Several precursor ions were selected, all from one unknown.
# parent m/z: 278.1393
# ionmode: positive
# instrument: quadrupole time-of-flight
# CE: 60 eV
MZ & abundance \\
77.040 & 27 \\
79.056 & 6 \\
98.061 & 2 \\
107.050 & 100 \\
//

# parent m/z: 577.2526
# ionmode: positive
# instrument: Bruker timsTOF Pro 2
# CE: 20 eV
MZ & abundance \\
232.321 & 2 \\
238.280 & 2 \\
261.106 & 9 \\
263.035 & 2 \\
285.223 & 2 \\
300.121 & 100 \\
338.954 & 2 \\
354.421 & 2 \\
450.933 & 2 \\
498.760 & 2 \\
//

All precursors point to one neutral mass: 277.1320 from 278.1393 as [M+H]+; 277.1317 from 577.2526 as [2M+Na]+.
Question: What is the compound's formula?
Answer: C15H19NO4
Question: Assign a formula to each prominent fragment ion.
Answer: from the [2M+Na]+ precursor, 300.121 C15H19NNaO4+
Question: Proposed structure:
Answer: CCOc1ccc(CC(=O)N2CCC(C(=O)O)C2)cc1
